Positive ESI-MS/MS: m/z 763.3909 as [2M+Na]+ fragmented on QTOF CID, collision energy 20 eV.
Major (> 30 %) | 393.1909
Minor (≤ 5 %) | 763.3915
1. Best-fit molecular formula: C20H26N4O3
2. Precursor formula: C40H52N8NaO6+
3. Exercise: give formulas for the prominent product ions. 393.1909 C20H26N4NaO3+
